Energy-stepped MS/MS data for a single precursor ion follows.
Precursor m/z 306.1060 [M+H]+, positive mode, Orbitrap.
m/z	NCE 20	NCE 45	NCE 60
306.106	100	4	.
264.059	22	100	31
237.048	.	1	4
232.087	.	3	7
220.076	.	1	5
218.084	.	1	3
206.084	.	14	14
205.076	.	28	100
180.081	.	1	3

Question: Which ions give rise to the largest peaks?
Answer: 264.059 C15H10N3S+
Question: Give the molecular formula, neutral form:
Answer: C18H15N3S
Question: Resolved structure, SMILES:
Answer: CCCSc1nnc2c3ccccc3c3ccccc3c2n1
